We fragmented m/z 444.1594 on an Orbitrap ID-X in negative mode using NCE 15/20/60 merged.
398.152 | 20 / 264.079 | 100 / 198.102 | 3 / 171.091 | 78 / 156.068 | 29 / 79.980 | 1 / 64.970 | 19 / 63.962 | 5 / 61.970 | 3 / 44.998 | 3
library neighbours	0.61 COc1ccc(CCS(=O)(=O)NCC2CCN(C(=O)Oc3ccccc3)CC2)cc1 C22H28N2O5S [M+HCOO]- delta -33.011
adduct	[M+HCOO]-
formula	C21H25N3O3S
groups	methoxy; sulfonamide; benzene ring; pyrazole
name	2-(4-methoxyphenyl)-N-{2-[4-(1-methyl-1H-pyrazol-5-yl)phenyl]ethyl}ethane-1-sulfonamide
smiles	COc1ccc(CCS(=O)(=O)NCCc2ccc(-c3ccnn3C)cc2)cc1
